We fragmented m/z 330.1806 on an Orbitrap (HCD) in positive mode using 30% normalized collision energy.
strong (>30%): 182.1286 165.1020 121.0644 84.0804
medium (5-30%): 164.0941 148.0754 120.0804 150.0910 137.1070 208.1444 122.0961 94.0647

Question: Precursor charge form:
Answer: [M+H]+
Question: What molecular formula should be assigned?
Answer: C18H23N3O3
Question: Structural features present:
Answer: amide; aniline nitrogen; benzene ring; piperidine
Question: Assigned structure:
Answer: Cc1c(C2CCN(C(=O)C(C)Oc3ccccc3)CC2)noc1N
Question: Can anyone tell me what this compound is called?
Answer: 1-[4-(5-AMINO-4-METHYL-1,2-OXAZOL-3-YL)PIPERIDIN-1-YL]-2-PHENOXYPROPAN-1-ONE
